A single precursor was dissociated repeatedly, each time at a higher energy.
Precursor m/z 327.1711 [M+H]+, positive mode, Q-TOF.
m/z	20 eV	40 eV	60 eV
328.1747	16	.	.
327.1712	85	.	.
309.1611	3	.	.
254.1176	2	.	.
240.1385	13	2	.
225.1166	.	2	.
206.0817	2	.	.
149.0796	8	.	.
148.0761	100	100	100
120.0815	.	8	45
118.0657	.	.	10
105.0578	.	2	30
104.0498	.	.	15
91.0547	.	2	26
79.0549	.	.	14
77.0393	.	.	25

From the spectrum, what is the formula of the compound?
C19H22N2O3
2D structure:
CN(C)c1ccc(C(=O)N2CCOC(c3cccc(O)c3)C2)cc1
